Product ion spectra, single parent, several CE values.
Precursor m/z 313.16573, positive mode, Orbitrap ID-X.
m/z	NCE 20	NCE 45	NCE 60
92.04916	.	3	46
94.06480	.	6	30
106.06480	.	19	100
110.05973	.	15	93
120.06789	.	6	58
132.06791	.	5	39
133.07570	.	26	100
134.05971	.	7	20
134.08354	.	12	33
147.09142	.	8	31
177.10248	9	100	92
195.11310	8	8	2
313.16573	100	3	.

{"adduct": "[M+H]+", "formula": "C17H20N4O2", "smiles": "Cc1cccc(C(=O)NCc2cccc(N3CCOCC3)n2)n1"}
